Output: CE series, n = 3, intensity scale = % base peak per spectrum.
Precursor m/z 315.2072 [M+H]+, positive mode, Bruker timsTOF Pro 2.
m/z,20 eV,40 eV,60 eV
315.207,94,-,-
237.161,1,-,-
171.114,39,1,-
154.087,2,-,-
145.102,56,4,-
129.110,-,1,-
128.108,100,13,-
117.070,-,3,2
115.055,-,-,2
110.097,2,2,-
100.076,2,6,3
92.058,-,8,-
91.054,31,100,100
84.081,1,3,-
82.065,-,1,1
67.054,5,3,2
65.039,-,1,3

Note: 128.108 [C7H14NO+] is the top peak at low CE, replaced by 91.054 [C7H7+] once the energy is high.
Give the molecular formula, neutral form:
C19H26N2O2
Report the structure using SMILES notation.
O=C(NC(c1ccccc1)C1CCC1)N1CCOC2(CCC2)C1
